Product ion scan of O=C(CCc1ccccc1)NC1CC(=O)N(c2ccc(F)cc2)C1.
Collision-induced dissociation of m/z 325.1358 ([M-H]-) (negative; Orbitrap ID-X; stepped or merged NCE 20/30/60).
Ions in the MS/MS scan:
Large (above 30% of base peak): 41.998 148.076 176.051 325.135 | Medium (5-30%): 146.040 | Small (below 5%): 52.019 110.041 131.050 134.040 151.067 240.081
